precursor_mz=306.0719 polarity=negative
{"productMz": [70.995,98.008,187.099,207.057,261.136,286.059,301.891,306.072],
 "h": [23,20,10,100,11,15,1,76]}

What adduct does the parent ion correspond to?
[M-H]-
Mass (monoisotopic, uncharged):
307.0791
Formulas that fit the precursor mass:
C14H14FN3O2S (+0.3 ppm), C15H15FNO3P (+5.9 ppm), C14H17N3OS2 (-6.9 ppm), C10H14FN3O7 (-7.8 ppm); 53 CHNOPSFCl formulas within 10 ppm
Top-ranked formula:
C14H14FN3O2S
Which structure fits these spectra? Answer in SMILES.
c1(C)ncsc1C(=O)NCCNC(=O)c1ccccc1F
Instrument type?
Bruker timsTOF Pro 2
CE:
20 eV
Collision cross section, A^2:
180.5
